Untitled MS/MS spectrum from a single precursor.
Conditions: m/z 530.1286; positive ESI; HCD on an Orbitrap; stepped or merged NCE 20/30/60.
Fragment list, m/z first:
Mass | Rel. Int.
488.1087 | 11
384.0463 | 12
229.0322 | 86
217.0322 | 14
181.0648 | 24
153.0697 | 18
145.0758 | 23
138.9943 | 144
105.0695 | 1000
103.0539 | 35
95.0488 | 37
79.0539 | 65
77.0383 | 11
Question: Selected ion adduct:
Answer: [M+H]+
Question: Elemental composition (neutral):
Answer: C29H24ClN3O3S
Question: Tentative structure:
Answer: Cc1ccc(CN(Cc2ccc(-c3ccccc3S(=O)(=O)NC#N)cc2)C(=O)c2ccccc2Cl)cc1
